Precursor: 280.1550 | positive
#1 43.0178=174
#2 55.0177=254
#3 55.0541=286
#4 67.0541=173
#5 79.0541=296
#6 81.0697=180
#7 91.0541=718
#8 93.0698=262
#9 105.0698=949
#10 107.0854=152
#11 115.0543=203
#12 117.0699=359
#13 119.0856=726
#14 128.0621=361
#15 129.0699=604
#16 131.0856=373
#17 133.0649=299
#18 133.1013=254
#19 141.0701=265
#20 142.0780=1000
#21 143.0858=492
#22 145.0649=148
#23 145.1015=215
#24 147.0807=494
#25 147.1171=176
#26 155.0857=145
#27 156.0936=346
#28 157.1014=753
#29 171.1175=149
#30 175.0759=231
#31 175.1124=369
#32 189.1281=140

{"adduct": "[M+NH4]+", "neutral_mass": "262.1205", "candidate_formulas": "C8H18N6O2S (-0.1 ppm), C15H18O4 (+2.5 ppm), C16H14N4 (-2.6 ppm); 6 CHNOPSFCl formulas within 5 ppm", "formula": "C15H18O4", "precursor_ion": "C15H22NO4+", "fragments": "157.1014 C12H13+; 142.0780 C11H10+; 119.0856 C9H11+; 105.0698 C8H9+; 91.0541 C7H7+", "class": "Lipids and lipid-like molecules > Prenol lipids > Terpene lactones", "np_class": "Terpenoids; Sesquiterpenoids; Guaiane sesquiterpenoids", "groups": "lactone", "name": "Psilostachyin B", "smiles": "C=C1C(=O)OC2C1CCC(C)=C1CCC(=O)OC12C", "main_family": "Asteraceae", "instrument": "Orbitrap ID-X", "collision_energy": "NCE 60"}
